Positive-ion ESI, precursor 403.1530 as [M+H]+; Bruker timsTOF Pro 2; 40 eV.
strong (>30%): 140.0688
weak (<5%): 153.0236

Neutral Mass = 402.1450
Formula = C16H21F3N6OS
Fragments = 140.0688 C5H9F3N+
Smiles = C1C(CNC(=O)C(C)N(C)CC(F)(F)F)CC1Nc1ncnc2scnc12
